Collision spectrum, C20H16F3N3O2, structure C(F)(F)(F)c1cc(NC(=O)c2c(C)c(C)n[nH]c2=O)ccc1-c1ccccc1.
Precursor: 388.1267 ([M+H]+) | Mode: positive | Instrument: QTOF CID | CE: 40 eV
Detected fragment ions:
77.039 (4) [C6H5+], 95.050 (22), 123.056 (4), 151.051 (100) [C7H7N2O2+], 330.105 (3), 350.112 (4), 370.117 (23) [C20H15F3N3O+]
Collision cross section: 193.1
